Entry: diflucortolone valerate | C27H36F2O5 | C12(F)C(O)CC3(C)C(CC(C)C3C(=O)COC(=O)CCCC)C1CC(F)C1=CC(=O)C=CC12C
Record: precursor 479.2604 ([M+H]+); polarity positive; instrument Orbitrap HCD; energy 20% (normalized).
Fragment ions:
- 85.064,999 (C5H9O+)
- 57.070,896 (C4H9+)
- 121.064,298 (C8H9O+)
- 355.190,231 (C22H27O4+)
- 319.169,137
- 301.158,135
- 337.180,135 (C22H25O3+)
- 183.080,131
- 171.080,127
- 357.185,117
- 169.064,116
- 375.197,98 (C22H28FO4+)
